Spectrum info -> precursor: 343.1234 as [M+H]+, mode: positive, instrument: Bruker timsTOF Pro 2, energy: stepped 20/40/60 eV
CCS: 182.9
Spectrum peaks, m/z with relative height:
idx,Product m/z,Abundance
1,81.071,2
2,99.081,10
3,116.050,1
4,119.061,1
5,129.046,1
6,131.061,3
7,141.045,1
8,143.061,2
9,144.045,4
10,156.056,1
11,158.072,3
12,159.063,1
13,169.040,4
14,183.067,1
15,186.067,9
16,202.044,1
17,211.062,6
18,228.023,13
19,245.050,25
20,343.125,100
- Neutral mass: 342.1150
- Any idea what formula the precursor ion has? C17H19N4O2S+
- Give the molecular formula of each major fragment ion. 245.050 C11H9N4OS+, 228.023 C11H6N3OS+, 99.081 C6H11O+
- Which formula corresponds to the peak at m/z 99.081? C6H11O+
- To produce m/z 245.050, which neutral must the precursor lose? C6H10O
- Candidate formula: C17H18N4O2S
- IHD? 11
- Structural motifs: thioether; benzene ring; pyrazole; pyrimidine
- Best-matching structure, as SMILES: O=c1[nH]c(SCC2CCOCC2)nc2c1cnn2-c1ccccc1
